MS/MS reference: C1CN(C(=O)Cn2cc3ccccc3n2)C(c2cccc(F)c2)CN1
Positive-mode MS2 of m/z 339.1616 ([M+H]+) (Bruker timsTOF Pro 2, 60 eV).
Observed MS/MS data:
Intense (> 30 %): 131.0609 | Moderate (5–30 %): 77.0391, 103.0548, 104.0505, 109.0454, 135.0538 | Faint (≤ 5 %): 115.0550, 148.0562
CCS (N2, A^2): 181.9
